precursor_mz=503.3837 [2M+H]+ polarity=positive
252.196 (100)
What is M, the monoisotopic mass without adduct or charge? 251.1885
Formula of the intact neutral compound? C15H25NO2
Fragmentation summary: 252.196 C15H26NO2+
Equivalents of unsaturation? 4
Instrument: Bruker timsTOF Pro 2
Which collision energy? 20 eV
Collision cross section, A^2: 232.4
